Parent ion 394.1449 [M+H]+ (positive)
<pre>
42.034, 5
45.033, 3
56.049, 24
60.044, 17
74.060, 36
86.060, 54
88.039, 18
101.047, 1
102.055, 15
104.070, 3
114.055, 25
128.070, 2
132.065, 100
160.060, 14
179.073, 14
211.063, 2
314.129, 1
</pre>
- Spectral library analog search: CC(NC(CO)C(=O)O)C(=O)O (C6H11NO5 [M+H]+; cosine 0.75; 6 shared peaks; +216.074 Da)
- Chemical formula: C14H23N3O10
- Can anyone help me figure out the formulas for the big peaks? 132.065 C5H10NO3+; 86.060 C4H8NO+; 74.060 C3H8NO+
- Precursor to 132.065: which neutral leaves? C9H14N2O7
- So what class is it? Pentacarboxylic acids and derivatives
- Functional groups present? carboxylic acid; tertiary amine
- Putative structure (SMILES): O=C(O)CN(CCN(CC(=O)O)CC(=O)O)CCN(CC(=O)O)CC(=O)O
- What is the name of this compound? Pentetic acid
- Which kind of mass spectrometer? Orbitrap ID-X
- Which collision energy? NCE 60%
